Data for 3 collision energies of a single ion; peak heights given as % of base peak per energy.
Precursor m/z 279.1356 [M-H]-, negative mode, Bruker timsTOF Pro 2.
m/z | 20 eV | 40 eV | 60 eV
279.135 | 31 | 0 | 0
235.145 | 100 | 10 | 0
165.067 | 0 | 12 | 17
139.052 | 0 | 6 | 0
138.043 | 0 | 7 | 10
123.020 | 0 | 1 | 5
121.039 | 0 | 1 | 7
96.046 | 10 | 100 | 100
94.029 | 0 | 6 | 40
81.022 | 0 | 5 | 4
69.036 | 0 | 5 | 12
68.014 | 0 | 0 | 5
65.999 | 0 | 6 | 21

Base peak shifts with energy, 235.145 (C13H19N2O2-) first, then 96.046 (C5H6NO-) at the top of the ramp.
fragments: 235.145 C13H19N2O2-, 165.067 C8H9N2O2-, 96.046 C5H6NO-, 94.029 C5H4NO-, 69.036 C4H5O-
formula: C14H20N2O4
smiles: Cc1noc(C)c1C(=O)N1C(C)CCC(C(=O)O)C1C
